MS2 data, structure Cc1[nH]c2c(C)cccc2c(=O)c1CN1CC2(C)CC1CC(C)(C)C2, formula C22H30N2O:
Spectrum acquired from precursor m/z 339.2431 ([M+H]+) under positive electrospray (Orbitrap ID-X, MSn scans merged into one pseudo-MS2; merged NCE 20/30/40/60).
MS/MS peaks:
+++ (over 30%):
143.0729 [C10H9N+] 154.1590 [C10H20N+] 186.0914 [C12H12NO+] 339.2435 [C22H31N2O+]
++ (5 to 30%):
81.0698 [C6H9+] 91.0542 [C7H7+] 95.0855 [C7H11+] 115.0542 157.0886 [C11H11N+] 158.0964 [C11H12N+]
+ (up to 5%):
55.0542 [C4H7+] 67.0542 [C5H7+] 116.0620 117.0573 132.0808 [C9H10N+] 137.1325 [C10H17+] 142.0652 [C10H8N+] 156.0808 [C11H10N+]
